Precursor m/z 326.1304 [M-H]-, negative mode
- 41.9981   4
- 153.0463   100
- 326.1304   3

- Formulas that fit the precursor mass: C8H16F3N9O2 (-0.7 ppm), C18H18FN3O2 (-1.9 ppm), C14H27Cl2NO3 (+2.7 ppm), C19H22NO2P (-3.5 ppm), C11H18FN9S (-4.0 ppm); 23 CHNOPSFCl formulas within 5 ppm
- Empirical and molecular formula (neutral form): C18H18FN3O2
- Peak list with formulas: 41.9981 CNO-
- Mass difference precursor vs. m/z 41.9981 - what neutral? C17H17FN2O
- Enter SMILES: NC(=O)c1cc(NC(=O)NC2(Cc3ccccc3)CC2)ccc1F
- Which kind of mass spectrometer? Orbitrap ID-X
- Energy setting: 20% (normalized)
